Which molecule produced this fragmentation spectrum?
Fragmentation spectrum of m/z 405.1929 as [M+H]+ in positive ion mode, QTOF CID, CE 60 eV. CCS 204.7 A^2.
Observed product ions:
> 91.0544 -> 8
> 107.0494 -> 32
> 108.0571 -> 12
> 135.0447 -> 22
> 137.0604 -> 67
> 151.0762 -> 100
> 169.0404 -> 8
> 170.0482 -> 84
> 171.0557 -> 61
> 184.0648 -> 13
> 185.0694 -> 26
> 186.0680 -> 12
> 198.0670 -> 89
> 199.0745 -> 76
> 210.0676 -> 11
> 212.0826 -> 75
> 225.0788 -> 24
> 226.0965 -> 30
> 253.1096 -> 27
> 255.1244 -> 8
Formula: C23H24N4O3
Smiles: COc1ccc(CN2CCN(c3ncnc4c3oc3ccccc34)CC2)cc1OC
